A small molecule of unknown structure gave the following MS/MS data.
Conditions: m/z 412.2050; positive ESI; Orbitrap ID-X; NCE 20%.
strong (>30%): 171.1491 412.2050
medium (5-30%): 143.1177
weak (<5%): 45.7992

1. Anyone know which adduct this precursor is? [M+H]+
2. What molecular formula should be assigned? C23H29N3O2S
3. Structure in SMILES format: CC(=O)c1ccc2c(c1)N(CCCN1CCN(CCO)CC1)c1ccccc1S2
4. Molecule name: Acetophenazine
